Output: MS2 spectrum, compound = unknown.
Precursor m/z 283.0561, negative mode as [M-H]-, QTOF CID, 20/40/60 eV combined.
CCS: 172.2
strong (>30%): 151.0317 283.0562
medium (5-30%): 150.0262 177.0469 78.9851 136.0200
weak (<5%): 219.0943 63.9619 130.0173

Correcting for [M-H]-, the parent compound comes out at 283.0561 + 1.0073 = 284.0634 Da.
Of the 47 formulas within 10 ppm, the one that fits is C12H13FN2O3S (+1.0 ppm, RDBE 7).
Reading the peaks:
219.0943 C12H12FN2O-, loss of sulfur dioxide (O2S)
177.0469 C9H6FN2O-, loss of C3H6O2S
151.0317 C7H4FN2O-, loss of C5H8O2S
136.0200 C7H3FNO-, loss of C5H9NO2S
78.9851 CH3O2S-, loss of C11H9FN2O
Interpreted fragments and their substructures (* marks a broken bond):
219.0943 *CC(C)C(C*)Nc1nc2ccc(F)cc2o1
177.0469 *CC(*)Nc1nc2ccc(F)cc2o1
151.0317 *Nc1nc2ccc(F)cc2o1
136.0200 *c1nc2ccc(F)cc2o1
With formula C12H13FN2O3S, the structure that explains the spectrum is CC1CS(=O)(=O)CC1Nc1nc2ccc(F)cc2o1.
